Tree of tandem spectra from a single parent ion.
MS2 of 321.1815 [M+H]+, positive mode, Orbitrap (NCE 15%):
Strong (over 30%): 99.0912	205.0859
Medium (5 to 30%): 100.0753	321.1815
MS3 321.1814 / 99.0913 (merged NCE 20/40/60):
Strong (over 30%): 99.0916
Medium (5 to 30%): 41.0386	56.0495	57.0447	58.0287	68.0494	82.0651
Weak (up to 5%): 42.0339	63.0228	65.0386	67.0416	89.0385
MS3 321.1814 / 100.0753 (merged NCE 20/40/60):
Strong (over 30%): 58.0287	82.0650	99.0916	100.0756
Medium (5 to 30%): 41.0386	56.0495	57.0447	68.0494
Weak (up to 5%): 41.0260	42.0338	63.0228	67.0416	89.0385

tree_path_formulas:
C17H25N2O4+, minus C12H14O4 gives C5H11N2+
C17H25N2O4+, minus C12H15NO3 gives C5H10NO+
Q: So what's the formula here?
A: C17H24N2O4
Q: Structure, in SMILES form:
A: C=CCc1cc(C(=O)NCCCC(=O)NC)cc(OC)c1OC
